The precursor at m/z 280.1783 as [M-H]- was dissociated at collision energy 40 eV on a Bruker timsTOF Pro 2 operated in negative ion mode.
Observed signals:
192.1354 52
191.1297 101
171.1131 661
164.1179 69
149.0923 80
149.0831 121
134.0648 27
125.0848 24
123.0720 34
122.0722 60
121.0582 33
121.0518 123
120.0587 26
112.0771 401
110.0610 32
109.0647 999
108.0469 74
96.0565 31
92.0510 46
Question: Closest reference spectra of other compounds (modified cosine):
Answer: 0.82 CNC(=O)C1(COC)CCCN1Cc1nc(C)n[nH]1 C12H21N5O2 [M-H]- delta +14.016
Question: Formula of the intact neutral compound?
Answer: C13H23N5O2
Question: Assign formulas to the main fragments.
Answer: 191.1297 C10H15N4-; 171.1131 C8H15N2O2-; 164.1179 C9H14N3-; 149.0831 C7H9N4-; 121.0518 C5H5N4-; 112.0771 C6H10NO-; 109.0647 C7H9O-; 108.0469 C6H6NO-
Question: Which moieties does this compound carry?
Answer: amide; methoxy; tertiary amine; pyrrolidine
Question: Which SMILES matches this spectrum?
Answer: CCc1nc(CN2CCCC2(COC)C(=O)NC)n[nH]1
